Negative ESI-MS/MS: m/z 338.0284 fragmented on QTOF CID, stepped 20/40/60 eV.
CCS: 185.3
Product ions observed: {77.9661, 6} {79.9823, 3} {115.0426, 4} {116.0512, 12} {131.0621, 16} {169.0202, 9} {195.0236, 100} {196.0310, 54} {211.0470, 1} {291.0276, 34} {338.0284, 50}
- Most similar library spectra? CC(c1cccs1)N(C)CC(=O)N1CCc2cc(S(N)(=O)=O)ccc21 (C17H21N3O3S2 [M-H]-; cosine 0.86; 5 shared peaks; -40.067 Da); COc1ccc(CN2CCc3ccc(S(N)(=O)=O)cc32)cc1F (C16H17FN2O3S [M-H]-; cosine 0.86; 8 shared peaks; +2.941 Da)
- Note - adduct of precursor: [M-H]-
- Candidate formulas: C13H13N3O4S2 (+2.7 ppm), C7H16Cl2FN5O3S (+6.4 ppm), C12H12F3NO5S (-9.3 ppm); 108 CHNOPSFCl formulas within 10 ppm
- Neutral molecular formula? C13H13N3O4S2
- Which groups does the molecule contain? aniline nitrogen; nitro; sulfonamide; benzene ring; thiophene
- Chemical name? 1-[(5-nitrothiophen-3-yl)methyl]-2,3-dihydro-1H-indole-5-sulfonamide
- SMILES: NS(=O)(=O)c1ccc2c(c1)CCN2Cc1csc([N+](=O)[O-])c1
